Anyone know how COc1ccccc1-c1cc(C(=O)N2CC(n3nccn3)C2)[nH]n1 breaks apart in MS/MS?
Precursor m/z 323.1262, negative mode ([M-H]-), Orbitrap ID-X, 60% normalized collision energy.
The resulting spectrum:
ms2 <- data.frame(mz = c(41.998, 68.025, 118.029, 158.047),
  intensity = c(0.07, 1.00, 0.20, 0.06))
